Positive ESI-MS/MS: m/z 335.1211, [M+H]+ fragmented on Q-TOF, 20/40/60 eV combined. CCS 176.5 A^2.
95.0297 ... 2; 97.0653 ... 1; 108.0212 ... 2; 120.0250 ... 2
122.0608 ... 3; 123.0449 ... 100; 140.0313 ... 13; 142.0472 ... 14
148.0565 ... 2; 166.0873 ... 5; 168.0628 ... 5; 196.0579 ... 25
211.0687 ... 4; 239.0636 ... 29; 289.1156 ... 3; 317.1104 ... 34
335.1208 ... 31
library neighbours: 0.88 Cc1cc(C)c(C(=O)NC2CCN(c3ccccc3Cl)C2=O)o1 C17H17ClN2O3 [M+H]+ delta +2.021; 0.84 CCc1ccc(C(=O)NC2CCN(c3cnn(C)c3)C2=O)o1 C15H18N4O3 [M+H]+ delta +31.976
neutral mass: 334.1129
formula: C17H16F2N2O3
fragments: 317.1104 C17H15F2N2O2+; 289.1156 C16H15F2N2O+; 239.0636 C11H9F2N2O2+; 211.0687 C10H9F2N2O+; 196.0579 C10H8F2NO+; 168.0628 C9H8F2N+; 142.0472 C7H6F2N+; 140.0313 C7H4F2N+
neutral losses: H2O (water) to 317.1104
groups: amide; lactam; benzene ring; furan; aryl fluoride
smiles: CCc1ccc(C(=O)NC2CCN(c3c(F)cccc3F)C2=O)o1
